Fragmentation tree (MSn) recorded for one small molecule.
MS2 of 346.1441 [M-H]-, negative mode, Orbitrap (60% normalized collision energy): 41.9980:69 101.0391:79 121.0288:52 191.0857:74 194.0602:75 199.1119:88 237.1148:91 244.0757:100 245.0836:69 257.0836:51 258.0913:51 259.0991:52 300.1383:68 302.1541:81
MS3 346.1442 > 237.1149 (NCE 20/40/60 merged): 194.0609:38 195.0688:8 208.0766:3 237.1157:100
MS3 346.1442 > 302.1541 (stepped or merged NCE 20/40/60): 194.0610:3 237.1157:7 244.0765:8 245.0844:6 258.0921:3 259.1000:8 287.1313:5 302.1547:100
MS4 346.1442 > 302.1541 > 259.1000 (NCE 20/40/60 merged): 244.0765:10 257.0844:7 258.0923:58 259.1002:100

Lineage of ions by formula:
C22H20NO3- -(C6H5O2)-> C16H15NO-
C22H20NO3- -(CO2)-> C21H20NO- -(C3H7)-> C18H13NO-
{"formula": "C22H21NO3", "smiles": "CCCCc1c(O)[nH]c(-c2ccccc2)c(C(=O)c2ccccc2)c1=O"}
